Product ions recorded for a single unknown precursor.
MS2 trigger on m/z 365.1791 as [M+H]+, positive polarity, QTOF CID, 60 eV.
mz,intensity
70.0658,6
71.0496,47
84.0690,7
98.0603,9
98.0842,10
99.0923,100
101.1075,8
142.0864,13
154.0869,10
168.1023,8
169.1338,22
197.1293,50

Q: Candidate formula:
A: C18H22F2N4O2
Q: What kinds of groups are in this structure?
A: amide, tertiary amine, benzene ring, piperazine, imidazole
Q: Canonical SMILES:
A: O=C(C1CCCO1)N1CCN(Cc2nc3ccccc3n2C(F)F)CC1
